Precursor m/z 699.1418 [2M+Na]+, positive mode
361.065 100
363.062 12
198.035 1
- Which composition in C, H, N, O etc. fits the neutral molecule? C15H18N2O3S2
- Precursor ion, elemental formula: C30H36N4NaO6S4+
- Propose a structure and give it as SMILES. CC(=O)NCCCS(=O)(=O)c1nc(-c2ccc(C)cc2)cs1
- What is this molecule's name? N-(3-{[4-(4-methylphenyl)-1,3-thiazol-2-yl]sulfonyl}propyl)acetamide
- Instrument: Bruker timsTOF Pro 2
- Energy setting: 40 eV
- Collision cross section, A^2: 237.9
